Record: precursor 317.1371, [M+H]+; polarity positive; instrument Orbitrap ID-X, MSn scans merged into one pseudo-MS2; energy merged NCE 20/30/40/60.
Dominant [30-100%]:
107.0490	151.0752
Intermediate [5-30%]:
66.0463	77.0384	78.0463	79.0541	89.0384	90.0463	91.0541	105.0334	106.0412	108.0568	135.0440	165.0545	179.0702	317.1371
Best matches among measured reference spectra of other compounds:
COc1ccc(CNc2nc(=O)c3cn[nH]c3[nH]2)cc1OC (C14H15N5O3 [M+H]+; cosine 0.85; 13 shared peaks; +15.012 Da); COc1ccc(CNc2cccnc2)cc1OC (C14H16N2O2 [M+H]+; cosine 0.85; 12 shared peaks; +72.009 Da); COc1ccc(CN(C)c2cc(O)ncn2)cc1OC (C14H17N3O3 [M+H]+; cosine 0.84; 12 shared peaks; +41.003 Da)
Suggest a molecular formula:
C18H20O5
What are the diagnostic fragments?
135.0440 = methylenedioxybenzyl or methoxybenzoyl, 107.0490 = hydroxybenzyl, 105.0334 = benzoyl, 91.0541 = benzyl/tropylium
Q: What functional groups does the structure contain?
ketone, methoxy, benzene ring
Which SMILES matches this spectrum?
COc1ccc(CC(=O)c2ccc(OC)c(OC)c2)cc1OC
